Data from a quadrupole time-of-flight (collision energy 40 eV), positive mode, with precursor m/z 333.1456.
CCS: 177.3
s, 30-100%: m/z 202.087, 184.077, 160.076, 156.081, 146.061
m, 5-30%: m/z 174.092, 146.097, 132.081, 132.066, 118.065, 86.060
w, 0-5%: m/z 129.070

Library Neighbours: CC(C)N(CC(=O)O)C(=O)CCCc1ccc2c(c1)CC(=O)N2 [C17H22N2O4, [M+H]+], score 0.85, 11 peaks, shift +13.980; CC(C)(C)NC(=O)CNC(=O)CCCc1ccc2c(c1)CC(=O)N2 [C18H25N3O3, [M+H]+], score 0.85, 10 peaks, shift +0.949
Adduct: [M+H]+
Candidate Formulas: C12H21ClF4N4 (-2.3 ppm), C17H20N2O5 (+3.3 ppm), C13H22FN4O3P (-9.1 ppm); 58 CHNOPSFCl formulas within 10 ppm
Formula: C17H20N2O5
Fragments: 202.087 C12H12NO2+, 184.077 C12H10NO+, 160.076 C10H10NO+, 156.081 C11H10N+, 146.061 C9H8NO+
Smiles: O=C1Cc2cc(CCCC(=O)N3CCOCC3C(=O)O)ccc2N1
